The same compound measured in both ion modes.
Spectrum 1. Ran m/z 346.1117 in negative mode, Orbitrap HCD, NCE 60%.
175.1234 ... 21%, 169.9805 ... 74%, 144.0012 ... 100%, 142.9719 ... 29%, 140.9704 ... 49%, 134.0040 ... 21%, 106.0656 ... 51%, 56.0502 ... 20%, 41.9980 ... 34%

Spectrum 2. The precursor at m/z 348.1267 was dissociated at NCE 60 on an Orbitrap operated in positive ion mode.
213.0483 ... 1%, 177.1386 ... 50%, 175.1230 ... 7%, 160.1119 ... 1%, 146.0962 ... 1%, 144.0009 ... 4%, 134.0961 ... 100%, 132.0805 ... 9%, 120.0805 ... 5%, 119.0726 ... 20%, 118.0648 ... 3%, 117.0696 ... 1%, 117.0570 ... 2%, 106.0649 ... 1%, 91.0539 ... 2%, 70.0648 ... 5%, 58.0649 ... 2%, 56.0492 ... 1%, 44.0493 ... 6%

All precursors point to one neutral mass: 347.1190 from 346.1117 as [M-H]-; 347.1194 from 348.1267 as [M+H]+.
{"formula": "C18H19ClFN3O", "fragments": "from the [M+H]+ precursor, 177.1386 C11H17N2+, 175.1230 C11H15N2+, 134.0961 C9H12N+, 132.0805 C9H10N+, 119.0726 C8H9N+", "smiles": "Cc1ccccc1N1CCN(C(=O)Nc2ccc(F)c(Cl)c2)CC1", "name": "N-(3-chloro-4-fluorophenyl)-4-(2-methylphenyl)-1-piperazinecarboxamide"}
